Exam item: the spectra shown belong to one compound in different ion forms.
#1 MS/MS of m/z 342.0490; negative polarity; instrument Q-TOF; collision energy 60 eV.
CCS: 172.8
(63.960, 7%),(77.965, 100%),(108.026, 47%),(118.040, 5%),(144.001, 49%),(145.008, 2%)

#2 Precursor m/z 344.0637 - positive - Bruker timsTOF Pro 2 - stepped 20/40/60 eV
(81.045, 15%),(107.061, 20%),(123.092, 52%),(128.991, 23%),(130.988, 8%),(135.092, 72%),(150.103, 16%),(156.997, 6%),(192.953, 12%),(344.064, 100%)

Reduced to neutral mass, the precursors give 343.0563 from 342.0490 as [M-H]-; 343.0564 from 344.0637 as [M+H]+.
formula	C14H15ClFN3O2S
fragments	from the [M-H]- precursor, 77.965 NO2S-
smiles	O=S(=O)(NCc1cnn2c1CCCC2)c1cc(F)ccc1Cl
